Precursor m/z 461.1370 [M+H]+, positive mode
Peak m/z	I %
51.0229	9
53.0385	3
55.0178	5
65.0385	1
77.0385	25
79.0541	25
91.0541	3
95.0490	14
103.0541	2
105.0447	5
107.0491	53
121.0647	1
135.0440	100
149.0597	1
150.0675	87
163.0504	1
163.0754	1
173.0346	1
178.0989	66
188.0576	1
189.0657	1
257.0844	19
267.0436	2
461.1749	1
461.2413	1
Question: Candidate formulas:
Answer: C16H31ClFN4O2PS2 (-0.3 ppm), C22H24N2O7S (-1.5 ppm), C18H27ClF2O9 (-3.1 ppm), C22H21FN2O8 (+3.3 ppm); 169 CHNOPSFCl formulas within 5 ppm
Question: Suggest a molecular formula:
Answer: C22H24N2O7S
Question: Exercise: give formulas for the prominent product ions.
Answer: 178.0989 C11H14O2+, 150.0675 C9H10O2+, 135.0440 C8H7O2+, 107.0491 C7H7O+, 79.0541 C6H7+
Question: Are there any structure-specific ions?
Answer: 91.0541 = benzyl/tropylium, 77.0385 = phenyl
Question: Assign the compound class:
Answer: Isoindoles and derivatives / Isoindolines
Question: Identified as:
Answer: Apremilast
Question: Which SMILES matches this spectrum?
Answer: CCOc1cc(C(CS(C)(=O)=O)N2C(=O)c3cccc(NC(C)=O)c3C2=O)ccc1OC
Question: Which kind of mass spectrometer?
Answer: Orbitrap ID-X, MSn scans merged into one pseudo-MS2
Question: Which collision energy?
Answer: merged NCE 20/30/40/60
